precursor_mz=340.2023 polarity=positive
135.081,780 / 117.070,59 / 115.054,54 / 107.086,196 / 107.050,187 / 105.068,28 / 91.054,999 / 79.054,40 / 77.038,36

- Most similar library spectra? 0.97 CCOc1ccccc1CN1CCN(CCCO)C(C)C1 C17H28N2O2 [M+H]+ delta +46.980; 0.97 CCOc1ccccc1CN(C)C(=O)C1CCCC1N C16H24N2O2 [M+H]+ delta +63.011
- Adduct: [M+H]+
- Composition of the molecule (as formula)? C20H25N3O2
- What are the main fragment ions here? 135.081 C9H11O+, 117.070 C9H9+, 115.054 C9H7+, 107.086 C8H11+, 107.050 C7H7O+, 91.054 C7H7+, 79.054 C6H7+, 77.038 C6H5+
- Which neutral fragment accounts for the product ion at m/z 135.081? C11H15N3O
- Key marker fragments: 91.054 = benzyl/tropylium; 77.038 = phenyl
- What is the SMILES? CCOc1ccccc1CNCC1CC(=O)N(C)C1c1ccncc1
- Compound: (4S,5R)-4-({[(2-ethoxyphenyl)methyl]amino}methyl)-1-methyl-5-(pyridin-4-yl)pyrrolidin-2-one
- Which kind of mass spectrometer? Bruker timsTOF Pro 2
- CE: 40 eV
- Collision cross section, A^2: 179.2
